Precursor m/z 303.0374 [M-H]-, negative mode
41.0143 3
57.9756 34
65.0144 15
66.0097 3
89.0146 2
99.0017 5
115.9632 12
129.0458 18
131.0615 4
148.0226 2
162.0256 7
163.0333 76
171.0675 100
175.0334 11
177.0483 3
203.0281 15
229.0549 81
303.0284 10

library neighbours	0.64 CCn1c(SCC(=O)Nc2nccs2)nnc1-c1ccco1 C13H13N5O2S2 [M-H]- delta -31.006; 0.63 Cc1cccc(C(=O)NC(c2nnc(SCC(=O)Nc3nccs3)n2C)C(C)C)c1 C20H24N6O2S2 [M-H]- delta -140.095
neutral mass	304.0453
formula	C13H12N4OS2
fragments	163.0333 C8H7N2S-, 129.0458 C8H5N2-, 57.9756 CNS-
groups	amide; nitrile; thioether; pyridine; thiazole
smiles	Cc1cc(C)c(C#N)c(SCC(=O)Nc2nccs2)n1
instrument	Orbitrap ID-X, MSn scans merged into one pseudo-MS2
collision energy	NCE 20/30/40/60 merged
